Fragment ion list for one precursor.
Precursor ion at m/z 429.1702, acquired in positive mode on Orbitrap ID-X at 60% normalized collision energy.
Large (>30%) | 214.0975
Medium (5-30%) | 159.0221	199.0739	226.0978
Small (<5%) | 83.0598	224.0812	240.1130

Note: [M+H]+ assumed; M = 429.1702 - 1.0073 = 428.1629 Da.
94 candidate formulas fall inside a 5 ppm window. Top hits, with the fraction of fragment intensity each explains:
C16H29FN2O8S +0.1 ppm, 100%
C18H26F2N6S2 +0.2 ppm, 100%
C20H24N6O3S -0.3 ppm, 100%
C18H18F2N10O -0.9 ppm, 100%
C20H21F5N4O -1.5 ppm, 100%
Same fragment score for C20H24N6O3S and C18H26F2N6S2; reported formula C20H24N6O3S (error -0.3 ppm, RDBE 12).
Key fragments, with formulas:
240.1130 C14H14N3O+, loss of C6H11N3O2S
226.0978 C13H12N3O+, loss of C7H13N3O2S
214.0975 C12H12N3O+, loss of C8H13N3O2S
159.0221 C5H7N2O2S+, loss of C15H18N4O
83.0598 C4H7N2+, loss of C16H18N4O3S
Matched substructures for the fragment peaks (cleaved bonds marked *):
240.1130 *C1CN(c2ccc(-c3ccccc3OC)nn2)C1
159.0221 *S(=O)(=O)c1c(C)n[nH]c1C
83.0598 *N1CC(N(*)C)C1
These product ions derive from c1cc(N2CC(N(C)S(=O)(=O)c3c(C)n[nH]c3C)C2)nnc1-c1ccccc1OC, molecular formula C20H24N6O3S.
